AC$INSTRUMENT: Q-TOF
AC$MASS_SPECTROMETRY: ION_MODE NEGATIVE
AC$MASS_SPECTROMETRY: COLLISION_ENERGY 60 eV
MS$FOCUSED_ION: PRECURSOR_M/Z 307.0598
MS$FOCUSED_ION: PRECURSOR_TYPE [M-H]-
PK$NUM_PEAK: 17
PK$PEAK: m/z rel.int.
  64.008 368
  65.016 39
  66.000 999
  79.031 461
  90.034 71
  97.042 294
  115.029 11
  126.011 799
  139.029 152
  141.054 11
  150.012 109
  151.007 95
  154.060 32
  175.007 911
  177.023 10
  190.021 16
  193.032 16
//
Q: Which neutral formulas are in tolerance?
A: C13H13ClN4O3 (-1.8 ppm), C10H14ClFN4O4 (-5.5 ppm), C13H15F3O3S (-7.5 ppm), C8H19Cl2FN4OS (+9.8 ppm); 76 CHNOPSFCl formulas within 10 ppm
Q: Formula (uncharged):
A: C13H13ClN4O3
Q: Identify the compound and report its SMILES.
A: O=C(Nc1cccc(Cl)c1)c1c(N)n(C)c(=O)n(C)c1=O
